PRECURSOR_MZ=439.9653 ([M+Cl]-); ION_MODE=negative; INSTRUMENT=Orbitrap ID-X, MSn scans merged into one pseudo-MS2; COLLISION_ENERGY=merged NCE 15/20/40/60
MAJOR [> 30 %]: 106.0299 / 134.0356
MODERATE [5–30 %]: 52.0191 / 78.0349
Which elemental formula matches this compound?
C14H14BrF2N3O2S
Structure, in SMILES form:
n1(CC2CN(S(=O)(=O)Cc3cc(F)ccc3F)C2)cc(Br)cn1
